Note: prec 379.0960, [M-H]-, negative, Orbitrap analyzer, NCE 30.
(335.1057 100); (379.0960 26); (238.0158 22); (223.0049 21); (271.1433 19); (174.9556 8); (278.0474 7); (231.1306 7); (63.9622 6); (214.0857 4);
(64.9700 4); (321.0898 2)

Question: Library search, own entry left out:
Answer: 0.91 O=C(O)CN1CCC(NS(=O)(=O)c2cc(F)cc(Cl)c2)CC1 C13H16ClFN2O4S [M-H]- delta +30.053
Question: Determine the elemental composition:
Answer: C15H19F3N2O4S
Question: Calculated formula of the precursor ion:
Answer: C15H18F3N2O4S-
Question: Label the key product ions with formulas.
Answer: 335.1057 C14H18F3N2O2S-; 278.0474 C11H11F3NO2S-; 238.0158 C8H7F3NO2S-; 223.0049 C8H6F3O2S-; 63.9622 O2S-
Question: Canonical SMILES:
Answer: Cc1cc(C(F)(F)F)ccc1S(=O)(=O)NC1CCN(CC(=O)O)CC1
